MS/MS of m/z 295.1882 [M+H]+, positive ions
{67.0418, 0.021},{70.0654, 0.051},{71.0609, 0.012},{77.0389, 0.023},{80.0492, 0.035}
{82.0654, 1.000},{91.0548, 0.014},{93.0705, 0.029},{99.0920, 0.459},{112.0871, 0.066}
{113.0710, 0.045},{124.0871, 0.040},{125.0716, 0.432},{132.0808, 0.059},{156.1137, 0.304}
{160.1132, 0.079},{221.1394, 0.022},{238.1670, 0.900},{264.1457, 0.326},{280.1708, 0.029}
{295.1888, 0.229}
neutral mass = 294.1804
candidate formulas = C15H25F3O2 (+0.9 ppm), C13H22N6O2 (+1.7 ppm), C10H23FN6O3 (-2.2 ppm), C12H27ClN4O2 (-4.5 ppm), C15H28F2OS (-6.7 ppm); 16 CHNOPSFCl formulas within 10 ppm
formula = C13H22N6O2
diagnostic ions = 70.0654 = pyrrolinium (proline/pyrrolidine immonium)
smiles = CNC(=O)NC1CCN(CC(=O)Nc2cc(C)nn2C)C1
instrument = Bruker timsTOF Pro 2
collision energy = 20/40/60 eV combined
ccs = 174.5
